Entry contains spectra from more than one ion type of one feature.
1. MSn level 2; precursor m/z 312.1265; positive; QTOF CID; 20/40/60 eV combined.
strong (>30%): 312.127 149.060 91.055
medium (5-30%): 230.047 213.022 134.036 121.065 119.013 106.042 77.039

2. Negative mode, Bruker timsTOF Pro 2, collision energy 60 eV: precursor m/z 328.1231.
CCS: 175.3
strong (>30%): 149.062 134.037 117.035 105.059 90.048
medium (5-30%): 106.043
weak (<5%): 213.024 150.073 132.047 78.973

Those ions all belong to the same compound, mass 329.1298 from 312.1265 as [M+H-H2O]+; 329.1304 from 328.1231 as [M-H]-.
Question: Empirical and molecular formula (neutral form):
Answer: C15H23NO5S
Question: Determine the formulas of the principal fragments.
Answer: from the [M-H]- precursor, 149.062 C9H9O2-, 134.037 C8H6O2-, 117.035 C8H5O-, 106.043 C7H6O-, 90.048 C7H6-
Question: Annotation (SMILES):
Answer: COC(=O)c1cccc(S(=O)(=O)NC(C)(C)C(C)(C)O)c1C
